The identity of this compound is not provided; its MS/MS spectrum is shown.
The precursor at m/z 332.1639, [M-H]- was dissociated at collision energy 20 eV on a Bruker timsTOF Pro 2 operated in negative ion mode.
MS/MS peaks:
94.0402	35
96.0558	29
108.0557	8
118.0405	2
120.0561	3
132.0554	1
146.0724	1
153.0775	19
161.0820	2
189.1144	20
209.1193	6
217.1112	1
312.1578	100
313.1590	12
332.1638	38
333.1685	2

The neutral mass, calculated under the [M-H]- assumption, is 332.1639 + 1.0073 = 333.1712 Da.
33 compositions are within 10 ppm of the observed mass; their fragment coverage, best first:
C15H20FN7O -0.5 ppm, 95%
C12H21F2N7O2 -3.9 ppm, 95%
C13H25FN5O2P -5.4 ppm, 95%
C14H24FN3O5 +3.5 ppm, 92%
C15H25F2N3OS +7.6 ppm, 86%
Fragment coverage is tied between C15H20FN7O and C12H21F2N7O2; the assignment is C15H20FN7O (-0.5 ppm, RDBE 9).
Can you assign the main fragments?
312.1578 C15H18N7O-, loss of hydrogen fluoride (FH)
209.1193 C10H14FN4-, loss of C5H5N3O
189.1144 C10H13N4-, loss of C5H6FN3O
153.0775 C6H9N4O-, loss of C9H10FN3
108.0557 C5H6N3-, loss of C10H13FN4O
96.0558 C4H6N3-, loss of C11H13FN4O
94.0402 C4H4N3-, loss of C11H15FN4O
Interpreted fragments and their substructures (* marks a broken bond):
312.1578 *C1CC(CN(C)C(=O)Nc2ccnn2C)N(c2cccnn2)C1
209.1193 *N(C)CC1CC(F)CN1c1cccnn1
189.1144 *C1CC(CN(*)C)N(c2cccnn2)C1
153.0775 *N(C)C(=O)Nc1ccnn1C
Solution: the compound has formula C15H20FN7O and SMILES CN(CC1CC(F)CN1c1cccnn1)C(=O)Nc1ccnn1C.
